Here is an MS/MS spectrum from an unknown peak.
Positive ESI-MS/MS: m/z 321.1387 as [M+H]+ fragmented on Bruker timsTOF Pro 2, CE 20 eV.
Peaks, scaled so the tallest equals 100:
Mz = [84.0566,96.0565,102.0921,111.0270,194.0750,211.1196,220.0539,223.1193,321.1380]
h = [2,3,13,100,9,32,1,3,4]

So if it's [M+H]+, the molecule itself is 321.1387 - 1.0073 = 320.1314 Da.
Of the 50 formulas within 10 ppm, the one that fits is C15H20N4O2S (+2.3 ppm, RDBE 8).
Diagnostic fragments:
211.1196 C9H15N4O2+, loss of C6H6S
194.0750 C9H12N3S+, loss of C6H9NO2
111.0270 C6H7S+, loss of C9H14N4O2
102.0921 C5H12NO+, loss of C10H9N3OS
Which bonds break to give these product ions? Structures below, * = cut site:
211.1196 *n1nccc1NC(=O)NCC1CCCO1
194.0750 *Nc1ccnn1Cc1ccc(C)s1
111.0270 *Cc1ccc(C)s1
102.0921 *NCC1CCCO1
Annotation: c1(NC(=O)NCC2CCCO2)ccnn1Cc1ccc(C)s1, C15H20N4O2S
